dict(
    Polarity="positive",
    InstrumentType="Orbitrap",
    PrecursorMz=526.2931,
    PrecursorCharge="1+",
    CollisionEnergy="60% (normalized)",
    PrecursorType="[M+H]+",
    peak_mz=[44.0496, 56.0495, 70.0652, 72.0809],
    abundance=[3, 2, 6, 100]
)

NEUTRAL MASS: 525.2852
PRECURSOR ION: C30H36N7O2+
FRAGMENTS: 72.0809 C4H10N+; 70.0652 C4H8N+; 44.0496 C2H6N+
FORMULA: C30H35N7O2
RDBE: 17
GROUPS: amide, methoxy, tertiary amine, aniline nitrogen, benzene ring, indole, pyrimidine
NAME: Almonertinib
SMILES: C=CC(=O)Nc1cc(Nc2nccc(-c3cn(C4CC4)c4ccccc34)n2)c(OC)cc1N(C)CCN(C)C
